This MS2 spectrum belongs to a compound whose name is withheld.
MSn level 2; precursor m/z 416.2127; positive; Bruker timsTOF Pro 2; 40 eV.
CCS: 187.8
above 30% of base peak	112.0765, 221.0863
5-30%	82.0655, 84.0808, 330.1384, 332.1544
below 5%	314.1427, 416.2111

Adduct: [M+H]+
Neutral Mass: 415.2042
Precursor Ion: C21H30N5O2S+
Fragments: 332.1544 C16H22N5OS+; 221.0863 C10H13N4S+; 112.0765 C6H10NO+
Diagnostic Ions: 84.0808 = tetrahydropyridinium (piperidine type)
Formula: C21H29N5O2S
Rdbe: 10
Groups: amide, aniline nitrogen, pyridine, piperidine, piperazine, thiazole
Smiles: CC(C)(C)C(=O)N1CCC(C(=O)N2CCN(c3nc4cccnc4s3)CC2)CC1
